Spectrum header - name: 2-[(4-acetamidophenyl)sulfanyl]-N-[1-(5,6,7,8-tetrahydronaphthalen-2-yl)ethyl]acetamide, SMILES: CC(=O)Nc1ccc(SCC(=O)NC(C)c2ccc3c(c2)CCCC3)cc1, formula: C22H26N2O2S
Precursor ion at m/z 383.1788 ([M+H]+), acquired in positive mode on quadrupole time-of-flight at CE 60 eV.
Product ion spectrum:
117.070 [1.00] 159.117 [0.37] 131.086 [0.27] 91.055 [0.10] 115.055 [0.10] 94.065 [0.08] 130.078 [0.07] 138.038 [0.07]
CCS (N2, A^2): 193.8
